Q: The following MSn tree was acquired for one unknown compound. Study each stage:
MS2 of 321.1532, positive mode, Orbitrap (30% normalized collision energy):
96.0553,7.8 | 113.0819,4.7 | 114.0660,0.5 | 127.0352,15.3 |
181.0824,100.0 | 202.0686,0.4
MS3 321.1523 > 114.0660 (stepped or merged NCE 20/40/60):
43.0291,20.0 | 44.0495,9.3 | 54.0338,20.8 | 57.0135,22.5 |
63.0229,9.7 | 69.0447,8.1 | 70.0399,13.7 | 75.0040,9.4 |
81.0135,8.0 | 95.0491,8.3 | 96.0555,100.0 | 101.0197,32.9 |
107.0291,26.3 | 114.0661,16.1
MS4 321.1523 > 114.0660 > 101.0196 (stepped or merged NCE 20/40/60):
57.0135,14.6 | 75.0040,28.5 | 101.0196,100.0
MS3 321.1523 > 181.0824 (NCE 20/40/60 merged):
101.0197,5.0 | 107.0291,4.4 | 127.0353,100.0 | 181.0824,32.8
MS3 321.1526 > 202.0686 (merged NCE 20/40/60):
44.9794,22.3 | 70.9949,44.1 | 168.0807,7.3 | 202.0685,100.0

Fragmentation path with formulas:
C16H19F2N4O+ -(C5H8N4O)-> C11H11F2+
How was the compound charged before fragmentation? [M+H]+. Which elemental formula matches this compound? C16H18F2N4O. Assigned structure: CC(NC(=O)C1(c2ccc(F)cc2F)CCCC1)c1ncn[nH]1.
